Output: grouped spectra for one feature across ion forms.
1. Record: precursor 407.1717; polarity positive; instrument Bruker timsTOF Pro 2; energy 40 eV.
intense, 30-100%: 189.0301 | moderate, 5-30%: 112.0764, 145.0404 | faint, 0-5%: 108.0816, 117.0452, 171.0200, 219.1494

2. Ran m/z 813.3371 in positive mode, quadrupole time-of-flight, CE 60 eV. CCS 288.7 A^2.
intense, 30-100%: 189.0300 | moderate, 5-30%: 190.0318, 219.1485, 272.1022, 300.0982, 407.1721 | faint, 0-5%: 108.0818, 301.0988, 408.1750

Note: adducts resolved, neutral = 406.1644 from 407.1717 as [M+H]+, 406.1649 from 813.3371 as [2M+H]+.
1. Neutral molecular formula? C22H22N4O4
2. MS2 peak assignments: from the [M+H]+ precursor, 189.0301 C9H5N2O3+; 171.0200 C9H3N2O2+; 145.0404 C8H5N2O+; 117.0452 C7H5N2+; 112.0764 C6H10NO+
3. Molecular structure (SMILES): CN(C(=O)C1CCN(C(=O)c2ccc3[nH]nc(C(=O)O)c3c2)CC1)c1ccccc1
